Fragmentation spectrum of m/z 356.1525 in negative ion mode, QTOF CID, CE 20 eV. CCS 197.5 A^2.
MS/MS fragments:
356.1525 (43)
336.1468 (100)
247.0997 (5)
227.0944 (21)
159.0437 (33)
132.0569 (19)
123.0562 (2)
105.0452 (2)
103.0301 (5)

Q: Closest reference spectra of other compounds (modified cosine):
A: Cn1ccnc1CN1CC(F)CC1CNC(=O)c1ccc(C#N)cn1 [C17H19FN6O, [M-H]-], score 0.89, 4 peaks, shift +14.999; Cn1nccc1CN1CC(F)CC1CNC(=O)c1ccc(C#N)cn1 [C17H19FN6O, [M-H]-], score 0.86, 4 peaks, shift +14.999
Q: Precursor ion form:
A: [M-H]-
Q: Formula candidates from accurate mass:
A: C18H20FN5O2 (-0.9 ppm), C12H28ClN5O3S (-1.0 ppm), C19H24N3O2P (-2.3 ppm), C16H19F4N5 (+5.9 ppm), C14H24N5O4P (+8.9 ppm); 51 CHNOPSFCl formulas within 10 ppm
Q: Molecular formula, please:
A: C18H20FN5O2
Q: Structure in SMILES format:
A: Cc1noc(C)c1CN1CC(F)CC1CNC(=O)c1ccc(C#N)cn1
